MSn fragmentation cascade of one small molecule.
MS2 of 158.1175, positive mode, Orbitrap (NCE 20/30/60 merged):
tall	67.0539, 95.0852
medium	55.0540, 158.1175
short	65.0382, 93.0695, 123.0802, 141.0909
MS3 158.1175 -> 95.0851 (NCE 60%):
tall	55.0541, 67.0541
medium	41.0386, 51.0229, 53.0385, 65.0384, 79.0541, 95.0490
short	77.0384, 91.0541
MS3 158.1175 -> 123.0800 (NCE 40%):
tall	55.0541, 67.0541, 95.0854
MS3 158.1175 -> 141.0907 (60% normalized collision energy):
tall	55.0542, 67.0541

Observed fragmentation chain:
C8H16NO2+ -(CH5NO2)-> C7H11+
C8H16NO2+ -(H5NO)-> C8H11O+
C8H16NO2+ -(H3N)-> C8H13O2+
Q: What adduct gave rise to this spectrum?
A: [M+H]+
Q: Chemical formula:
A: C8H15NO2
Q: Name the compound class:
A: Organic acids and derivatives > Carboxylic acids and derivatives > Amino acids, peptides, and analogues
Q: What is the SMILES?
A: NCC1CCC(C(=O)O)CC1
Q: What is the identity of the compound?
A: tranexamic acid
